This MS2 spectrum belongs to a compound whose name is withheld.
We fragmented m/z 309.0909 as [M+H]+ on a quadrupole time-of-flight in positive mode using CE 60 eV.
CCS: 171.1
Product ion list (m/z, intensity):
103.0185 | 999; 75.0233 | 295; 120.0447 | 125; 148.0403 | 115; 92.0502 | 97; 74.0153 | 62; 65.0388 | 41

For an [M+H]+ ion, the uncharged species has mass 309.0909 - 1.0073 = 308.0836 Da.
Formula: C14H16N2O4S, +1.8 ppm, RDBE 8 (one of 63 candidates at 10 ppm).
Explaining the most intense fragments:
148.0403 C8H6NO2+, loss of C6H11NO2S
120.0447 C7H6NO+, loss of C7H11NO3S
103.0185 C7H3O+, loss of C7H14N2O3S
92.0502 C6H6N+, loss of C8H11NO4S
75.0233 C6H3+, loss of C8H14N2O4S
Bond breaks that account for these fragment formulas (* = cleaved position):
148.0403 *C(=O)c1ccc(C(N)=O)cc1
120.0447 *c1ccc(C(N)=O)cc1
75.0233 *c1ccc(*)cc1
Assigned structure CCOC(=O)C1CSCN1C(=O)c1ccc(C(N)=O)cc1; molecular formula C14H16N2O4S.
